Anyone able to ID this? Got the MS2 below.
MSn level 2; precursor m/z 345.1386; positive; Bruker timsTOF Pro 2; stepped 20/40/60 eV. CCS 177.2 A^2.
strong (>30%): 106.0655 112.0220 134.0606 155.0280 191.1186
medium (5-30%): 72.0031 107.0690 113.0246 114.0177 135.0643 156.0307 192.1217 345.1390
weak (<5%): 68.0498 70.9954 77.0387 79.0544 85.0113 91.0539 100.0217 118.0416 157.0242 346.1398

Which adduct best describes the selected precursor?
[M+H]+
Predicted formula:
C17H20N4O2S
Which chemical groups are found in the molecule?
amide, urea, benzene ring, thiazole
Give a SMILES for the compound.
Cc1csc(CNC(=O)N(Cc2ccc(C(N)=O)cc2)C2CC2)n1
